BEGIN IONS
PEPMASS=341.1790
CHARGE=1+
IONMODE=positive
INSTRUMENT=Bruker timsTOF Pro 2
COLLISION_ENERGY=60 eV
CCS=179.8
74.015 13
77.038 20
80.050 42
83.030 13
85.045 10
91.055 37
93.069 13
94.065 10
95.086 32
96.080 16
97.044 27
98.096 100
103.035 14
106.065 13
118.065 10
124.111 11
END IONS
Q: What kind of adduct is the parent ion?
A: [M+H]+
Q: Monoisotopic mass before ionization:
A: 340.1711
Q: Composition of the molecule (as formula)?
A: C16H22F2N4O2
Q: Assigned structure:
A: O=C(O)c1nnn(C2CCN(CC3CC=CCC3)CC2)c1C(F)F
